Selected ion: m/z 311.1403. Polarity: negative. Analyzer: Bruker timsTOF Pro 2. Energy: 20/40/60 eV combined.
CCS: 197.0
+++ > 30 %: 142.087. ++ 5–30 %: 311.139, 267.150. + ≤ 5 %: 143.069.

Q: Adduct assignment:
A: [M-H]-
Q: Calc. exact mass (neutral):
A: 312.1474
Q: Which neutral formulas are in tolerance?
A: C18H20N2O3 (+0.6 ppm), C15H21FN2O4 (-3.1 ppm), C18H23ClF2 (+6.2 ppm), C12H22F2N2O5 (-6.7 ppm), C15H30Cl2S (+9.8 ppm); 38 CHNOPSFCl formulas within 10 ppm
Q: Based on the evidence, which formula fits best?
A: C18H20N2O3
Q: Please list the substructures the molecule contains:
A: carboxylic acid; amide; benzene ring; pyrrolidine
Q: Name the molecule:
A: (3S,4S)-3,4-dimethyl-1-(4-phenyl-1H-pyrrole-3-carbonyl)pyrrolidine-3-carboxylic acid
Q: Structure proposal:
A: CC1CN(C(=O)c2c[nH]cc2-c2ccccc2)CC1(C)C(=O)O
